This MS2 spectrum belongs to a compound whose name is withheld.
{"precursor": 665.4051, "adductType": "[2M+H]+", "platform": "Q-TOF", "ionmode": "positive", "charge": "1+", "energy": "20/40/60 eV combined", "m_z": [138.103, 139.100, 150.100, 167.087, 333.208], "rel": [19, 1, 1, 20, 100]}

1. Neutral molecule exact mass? 332.2001
2. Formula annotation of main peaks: 333.208 C21H25N4+; 167.087 C13H11+; 138.103 C7H12N3+
3. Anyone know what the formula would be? C21H24N4
4. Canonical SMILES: c1ccc(-c2ccc(CNCc3nnc4n3CCCCC4)cc2)cc1
